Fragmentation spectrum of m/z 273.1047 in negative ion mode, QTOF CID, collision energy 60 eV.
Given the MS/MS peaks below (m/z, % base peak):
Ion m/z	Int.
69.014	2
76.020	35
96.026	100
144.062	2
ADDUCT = [M-H]-
FORMULA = C15H15FN2O2
FRAGMENTS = 96.026 C5H3FN-
SMILES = O=C(NC(CCO)c1ccccc1)c1cncc(F)c1
